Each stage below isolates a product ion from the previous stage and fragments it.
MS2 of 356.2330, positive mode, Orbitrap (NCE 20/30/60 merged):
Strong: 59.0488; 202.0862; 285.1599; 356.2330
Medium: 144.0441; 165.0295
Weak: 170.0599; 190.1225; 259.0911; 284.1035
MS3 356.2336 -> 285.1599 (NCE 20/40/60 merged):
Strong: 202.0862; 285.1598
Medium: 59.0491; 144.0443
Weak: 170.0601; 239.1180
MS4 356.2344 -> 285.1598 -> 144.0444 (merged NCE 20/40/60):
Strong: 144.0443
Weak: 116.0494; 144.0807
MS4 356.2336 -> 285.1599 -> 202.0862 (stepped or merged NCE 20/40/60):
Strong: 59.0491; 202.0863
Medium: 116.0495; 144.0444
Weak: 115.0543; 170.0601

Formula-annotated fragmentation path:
C21H30N3O2+ -(C4H9N)-> C17H21N2O2+ -(C8H15NO)-> C9H6NO+
C21H30N3O2+ -(C4H9N)-> C17H21N2O2+ -(C5H9N)-> C12H12NO2+
Q: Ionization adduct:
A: [M+H]+
Q: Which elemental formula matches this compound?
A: C21H29N3O2
Q: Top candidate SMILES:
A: COCCn1cc(C(=O)N2CCCC2CN2CCCC2)c2ccccc21
